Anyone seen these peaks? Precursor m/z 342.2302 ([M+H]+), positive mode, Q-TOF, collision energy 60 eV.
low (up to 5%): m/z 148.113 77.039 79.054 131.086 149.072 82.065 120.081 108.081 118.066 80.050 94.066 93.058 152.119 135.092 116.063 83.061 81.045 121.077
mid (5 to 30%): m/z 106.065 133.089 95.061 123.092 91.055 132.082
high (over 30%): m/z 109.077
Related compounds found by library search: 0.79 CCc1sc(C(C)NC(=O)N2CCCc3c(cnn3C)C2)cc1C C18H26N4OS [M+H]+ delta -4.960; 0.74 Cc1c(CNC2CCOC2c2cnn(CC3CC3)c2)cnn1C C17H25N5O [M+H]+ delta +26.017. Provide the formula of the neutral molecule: C19H27N5O. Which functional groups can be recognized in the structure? aniline nitrogen; urea; benzene ring; pyrazole. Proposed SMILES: CC(C)Nc1cccc(CNC(=O)N2CCCc3c(cnn3C)C2)c1. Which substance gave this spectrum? 1-methyl-N-({3-[(propan-2-yl)amino]phenyl}methyl)-1H,4H,5H,6H,7H,8H-pyrazolo[4,3-c]azepine-5-carboxamide.
